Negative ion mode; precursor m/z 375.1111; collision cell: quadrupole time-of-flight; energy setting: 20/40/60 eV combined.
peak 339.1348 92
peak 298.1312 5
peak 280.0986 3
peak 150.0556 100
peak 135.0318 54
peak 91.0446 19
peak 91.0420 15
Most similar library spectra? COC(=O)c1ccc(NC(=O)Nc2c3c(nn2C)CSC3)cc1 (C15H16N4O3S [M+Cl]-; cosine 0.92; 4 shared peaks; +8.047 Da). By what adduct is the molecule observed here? [M+Cl]-. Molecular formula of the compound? C19H20N2O4. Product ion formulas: 339.1348 C19H19N2O4-, 298.1312 C17H18N2O3-, 280.0986 C17H14NO3-, 150.0556 C8H8NO2-, 91.0446 C6H5N-. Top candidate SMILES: COC(=O)c1ccc(NC(=O)CC(NC(C)=O)c2ccccc2)cc1.
